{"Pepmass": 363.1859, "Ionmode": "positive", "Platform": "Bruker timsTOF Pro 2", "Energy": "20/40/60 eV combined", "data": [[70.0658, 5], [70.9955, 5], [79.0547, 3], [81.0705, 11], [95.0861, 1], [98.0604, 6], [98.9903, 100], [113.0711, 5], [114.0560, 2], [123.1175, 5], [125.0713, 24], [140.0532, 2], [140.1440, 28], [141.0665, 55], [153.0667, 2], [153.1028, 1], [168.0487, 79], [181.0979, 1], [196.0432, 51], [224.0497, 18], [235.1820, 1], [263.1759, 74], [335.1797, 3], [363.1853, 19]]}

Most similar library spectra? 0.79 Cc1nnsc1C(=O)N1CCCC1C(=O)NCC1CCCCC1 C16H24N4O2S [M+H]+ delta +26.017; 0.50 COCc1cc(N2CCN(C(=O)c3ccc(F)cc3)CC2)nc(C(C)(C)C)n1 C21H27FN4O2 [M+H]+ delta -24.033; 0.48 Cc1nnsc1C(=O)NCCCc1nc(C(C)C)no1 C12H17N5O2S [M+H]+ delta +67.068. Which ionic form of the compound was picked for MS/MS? [M+H]+. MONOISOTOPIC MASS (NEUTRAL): 362.1776. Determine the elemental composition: C18H26N4O2S. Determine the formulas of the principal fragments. 263.1759 C15H23N2O2+; 141.0665 C6H9N2O2+; 140.1440 C9H18N+; 125.0713 C6H9N2O+; 113.0711 C5H9N2O+; 98.0604 C5H8NO+; 81.0705 C6H9+; 70.0658 C4H8N+. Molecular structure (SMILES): Cc1nnsc1C(=O)N1CCCC1C(=O)N1CCCC1C1CCCC1.
